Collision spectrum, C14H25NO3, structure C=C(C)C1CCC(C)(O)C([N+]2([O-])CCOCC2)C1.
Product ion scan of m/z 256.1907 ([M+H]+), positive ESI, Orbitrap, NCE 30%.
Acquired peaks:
• m/z 256.1905 I 14 [C14H26NO3+]
• m/z 135.1164 I 6 [C10H15+]
• m/z 109.1007 I 4 [C8H13+]
• m/z 107.0851 I 9 [C8H11+]
• m/z 104.0701 I 100 [C4H10NO2+]
• m/z 97.0644 I 3 [C6H9O+]
• m/z 95.0851 I 11 [C7H11+]
• m/z 93.0695 I 5 [C7H9+]
• m/z 86.0596 I 3 [C4H8NO+]
• m/z 59.0488 I 2 [C3H7O+]
• m/z 58.0648 I 9 [C3H8N+]
• m/z 56.0491 I 8 [C3H6N+]
• m/z 43.0176 I 4 [C2H3O+]
